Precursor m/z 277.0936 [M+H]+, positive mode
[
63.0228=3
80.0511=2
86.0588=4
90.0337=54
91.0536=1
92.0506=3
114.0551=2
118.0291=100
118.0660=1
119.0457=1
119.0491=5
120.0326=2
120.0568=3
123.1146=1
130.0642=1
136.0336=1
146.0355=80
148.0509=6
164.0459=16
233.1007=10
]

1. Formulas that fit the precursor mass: C12H18ClFN2S (0.0 ppm), C12H12N4O4 (+1.7 ppm), C9H13FN4O5 (-2.4 ppm), C14H19Cl2F (+5.6 ppm); 33 CHNOPSFCl formulas within 10 ppm
2. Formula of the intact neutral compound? C12H12N4O4
3. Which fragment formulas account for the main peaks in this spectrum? 148.0509 C7H6N3O+; 146.0355 C7H4N3O+; 86.0588 C4H8NO+
4. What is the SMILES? n1nc2cc(C(=O)N3CCOCC3C(=O)O)ccc2[nH]1
5. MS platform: Bruker timsTOF Pro 2
6. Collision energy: 40 eV
7. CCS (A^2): 167.4
